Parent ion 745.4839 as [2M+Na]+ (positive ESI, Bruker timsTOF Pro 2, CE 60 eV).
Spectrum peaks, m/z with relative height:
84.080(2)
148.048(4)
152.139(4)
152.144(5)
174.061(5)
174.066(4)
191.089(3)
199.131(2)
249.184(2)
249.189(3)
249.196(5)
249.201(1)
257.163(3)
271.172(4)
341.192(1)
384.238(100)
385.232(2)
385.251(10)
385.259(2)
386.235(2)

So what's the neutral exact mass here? 361.2478
MolecularFormula: C19H31N5O2
What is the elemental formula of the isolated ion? C38H62N10NaO4+
Major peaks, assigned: 257.163 C14H22N2NaO+, 249.196 C15H25N2O+, 152.144 C10H18N+, 148.048 C5H7N3NaO+
Report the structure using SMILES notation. CN(C)c1noc(CN2CCCC2C(=O)N2CCCC2C2CCCC2)n1
